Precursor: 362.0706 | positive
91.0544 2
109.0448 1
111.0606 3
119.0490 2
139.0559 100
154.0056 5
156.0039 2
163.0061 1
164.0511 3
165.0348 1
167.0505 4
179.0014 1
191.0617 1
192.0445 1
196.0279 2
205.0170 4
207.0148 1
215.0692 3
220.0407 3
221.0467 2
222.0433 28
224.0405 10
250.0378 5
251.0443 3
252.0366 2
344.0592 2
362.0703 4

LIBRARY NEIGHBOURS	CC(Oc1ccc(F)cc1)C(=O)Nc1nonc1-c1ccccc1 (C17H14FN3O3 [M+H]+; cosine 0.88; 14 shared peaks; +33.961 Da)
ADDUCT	[M+H]+
FORMULA	C17H13ClFN3O3
FRAGMENTS	250.0378 C11H9ClN3O2+, 222.0433 C10H9ClN3O+, 167.0505 C9H8FO2+, 139.0559 C8H8FO+, 111.0606 C7H8F+
SMILES	CC(Oc1ccc(F)cc1)C(=O)Nc1nonc1-c1ccc(Cl)cc1
INSTRUMENT	Bruker timsTOF Pro 2
COLLISION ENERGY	20 eV
CCS	179.4
